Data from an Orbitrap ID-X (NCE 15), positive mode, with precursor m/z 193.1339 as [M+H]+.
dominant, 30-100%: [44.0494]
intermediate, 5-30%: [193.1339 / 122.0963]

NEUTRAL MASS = 192.1263
CANDIDATE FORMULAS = C11H16N2O (+1.9 ppm), C8H17FN2O2 (-4.1 ppm)
FORMULA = C11H16N2O
FRAGMENTS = 122.0963 C8H12N+, 44.0494 C2H6N+
CLASS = Xylenes
NAME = tocainide
SMILES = Cc1cccc(C)c1NC(=O)C(C)N
